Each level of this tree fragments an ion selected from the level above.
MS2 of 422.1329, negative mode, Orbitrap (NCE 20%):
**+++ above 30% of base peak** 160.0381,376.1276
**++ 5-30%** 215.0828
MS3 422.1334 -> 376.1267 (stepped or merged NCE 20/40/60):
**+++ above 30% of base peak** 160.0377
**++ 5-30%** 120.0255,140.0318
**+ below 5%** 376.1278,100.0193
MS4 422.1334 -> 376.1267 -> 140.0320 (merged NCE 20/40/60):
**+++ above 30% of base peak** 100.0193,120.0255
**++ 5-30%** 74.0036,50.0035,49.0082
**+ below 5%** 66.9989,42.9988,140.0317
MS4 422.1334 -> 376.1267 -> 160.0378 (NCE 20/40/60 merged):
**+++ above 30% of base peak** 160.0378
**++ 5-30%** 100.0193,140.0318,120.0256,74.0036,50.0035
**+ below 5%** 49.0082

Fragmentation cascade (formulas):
C20H19F3N3O4- -(CH2O2)-> C19H17F3N3O2- -(C12H13FN2O2)-> C7H4F2N-
C20H19F3N3O4- -(CH2O2)-> C19H17F3N3O2- -(C12H12N2O2)-> C7H5F3N-
Adduct: [M+HCOO]-
Formula: C19H18F3N3O2
Smiles: O=C(NCC1CC(=O)N(c2ccccc2)C1)Nc1ccccc1C(F)(F)F
